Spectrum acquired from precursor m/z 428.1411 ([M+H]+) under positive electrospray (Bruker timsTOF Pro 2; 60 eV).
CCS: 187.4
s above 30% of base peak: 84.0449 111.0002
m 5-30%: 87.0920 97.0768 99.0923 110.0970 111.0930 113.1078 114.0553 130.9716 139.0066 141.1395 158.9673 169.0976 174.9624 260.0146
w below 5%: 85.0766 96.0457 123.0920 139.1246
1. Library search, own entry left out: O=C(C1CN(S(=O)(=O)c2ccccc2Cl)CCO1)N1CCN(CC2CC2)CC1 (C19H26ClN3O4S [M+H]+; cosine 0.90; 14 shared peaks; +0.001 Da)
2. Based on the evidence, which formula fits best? C19H26ClN3O4S
3. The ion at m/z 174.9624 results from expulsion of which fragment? C13H23N3O2
4. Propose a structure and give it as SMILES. O=C(C1CN(S(=O)(=O)c2ccccc2Cl)CCO1)N1CCN(C2CCC2)CC1
